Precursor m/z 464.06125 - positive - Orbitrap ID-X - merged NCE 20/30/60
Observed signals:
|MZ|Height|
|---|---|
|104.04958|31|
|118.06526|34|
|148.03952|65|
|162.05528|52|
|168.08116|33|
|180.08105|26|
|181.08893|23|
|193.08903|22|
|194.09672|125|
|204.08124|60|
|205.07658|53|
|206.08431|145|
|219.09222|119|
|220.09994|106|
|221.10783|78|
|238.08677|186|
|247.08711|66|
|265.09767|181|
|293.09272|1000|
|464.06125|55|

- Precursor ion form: [M+H]+
- Suggest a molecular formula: C23H18BrN3O3
- Compound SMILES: Cc1cc(C=C(C#N)C(=O)Nc2cccc(Br)c2)c(C)n1-c1ccc(C(=O)O)cc1
